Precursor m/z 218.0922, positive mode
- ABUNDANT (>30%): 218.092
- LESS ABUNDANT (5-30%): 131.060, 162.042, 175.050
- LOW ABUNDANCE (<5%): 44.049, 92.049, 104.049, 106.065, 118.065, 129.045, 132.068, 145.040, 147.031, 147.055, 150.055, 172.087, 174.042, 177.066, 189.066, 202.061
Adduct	[M+H]+
Neutral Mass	217.0851
Formula	C11H11N3O2
Precursor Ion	C11H12N3O2+
Smiles	CN(C)c1ncnc2cc(C(=O)O)ccc12
Instrument	Orbitrap ID-X
Collision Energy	stepped or merged NCE 20/60
